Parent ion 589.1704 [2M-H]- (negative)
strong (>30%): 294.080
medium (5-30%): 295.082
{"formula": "C14H17NO4S", "precursor_ion": "C28H33N2O8S2-", "fragments": "294.080 C14H16NO4S-", "instrument": "Bruker timsTOF Pro 2", "collision_energy": "20 eV", "ccs": "233.1"}
